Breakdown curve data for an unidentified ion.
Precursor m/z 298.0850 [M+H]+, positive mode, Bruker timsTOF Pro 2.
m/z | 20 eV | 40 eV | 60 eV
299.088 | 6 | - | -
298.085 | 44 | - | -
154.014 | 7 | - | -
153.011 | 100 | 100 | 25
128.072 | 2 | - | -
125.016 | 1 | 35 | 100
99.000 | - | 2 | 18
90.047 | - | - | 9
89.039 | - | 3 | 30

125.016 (C7H6Cl+) becomes the base peak at high energy, while 153.011 (C8H6ClO+) holds that role at low energy.
1. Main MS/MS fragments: 153.011 C8H6ClO+; 125.016 C7H6Cl+; 89.039 C7H5+
2. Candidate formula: C14H16ClNO4
3. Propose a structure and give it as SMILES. Cc1cccc(C(=O)N2CCC(O)(C(=O)O)CC2)c1Cl
